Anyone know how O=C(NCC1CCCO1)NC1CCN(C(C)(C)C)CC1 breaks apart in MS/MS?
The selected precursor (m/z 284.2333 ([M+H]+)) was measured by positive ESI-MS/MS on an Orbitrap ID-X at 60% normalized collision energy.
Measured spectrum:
42.034: 29 "C2H4N+"; 55.054: 115 "C4H7+"; 56.049: 196 "C3H6N+"; 57.070: 153 "C4H9+"; 67.054: 83 "C5H7+"; 82.065: 55 "C5H8N+"; 84.081: 999 "C5H10N+"; 85.065: 150 "C5H9O+"; 91.054: 478; 101.107: 94 "C5H13N2+"; 102.091: 123 "C5H12NO+"; 127.086: 436 "C6H11N2O+"; 130.029: 84; 158.060: 29; 185.071: 28
